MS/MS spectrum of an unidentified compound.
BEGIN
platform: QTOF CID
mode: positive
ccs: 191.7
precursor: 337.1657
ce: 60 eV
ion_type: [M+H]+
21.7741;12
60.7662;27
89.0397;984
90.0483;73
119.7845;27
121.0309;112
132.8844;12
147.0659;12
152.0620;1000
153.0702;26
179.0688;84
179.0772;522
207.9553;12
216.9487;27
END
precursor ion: C19H21N4O2+
fragments: 90.0483 C7H6+, 89.0397 C7H5+
formula: C19H20N4O2
rdbe: 12
smiles: O=C(NC1CCOCC1)c1ccc(Cn2nnc3ccccc32)cc1
name: 4-[(1H-1,2,3-benzotriazol-1-yl)methyl]-N-(oxan-4-yl)benzamide
